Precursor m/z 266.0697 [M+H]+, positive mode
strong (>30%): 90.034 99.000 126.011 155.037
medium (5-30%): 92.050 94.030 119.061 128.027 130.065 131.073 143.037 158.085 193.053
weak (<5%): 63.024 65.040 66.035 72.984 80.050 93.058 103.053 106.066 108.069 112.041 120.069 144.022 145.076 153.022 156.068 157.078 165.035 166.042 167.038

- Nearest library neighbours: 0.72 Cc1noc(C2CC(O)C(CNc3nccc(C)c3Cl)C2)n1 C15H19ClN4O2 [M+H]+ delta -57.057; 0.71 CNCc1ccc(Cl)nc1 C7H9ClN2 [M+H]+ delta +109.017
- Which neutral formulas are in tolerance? C9H15NO6S (+1.6 ppm), C12H12ClN3O2 (+2.3 ppm), C9H16Cl2F3N (+4.7 ppm), C8H10F3N5S (+5.7 ppm), C5H14F3N5S2 (-7.0 ppm); 28 CHNOPSFCl formulas within 10 ppm
- What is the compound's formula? C12H12ClN3O2
- Which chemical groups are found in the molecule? imide, pyridine, pyrrolidine, aryl chloride
- Structure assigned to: (3aR,6aS)-5-(3-chloro-4-methylpyridin-2-yl)-octahydropyrrolo[3,4-c]pyrrole-1,3-dione
- Proposed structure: Cc1ccnc(N2CC3C(=O)NC(=O)C3C2)c1Cl
- Instrument: Bruker timsTOF Pro 2
- Which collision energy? 60 eV
- CCS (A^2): 154.2
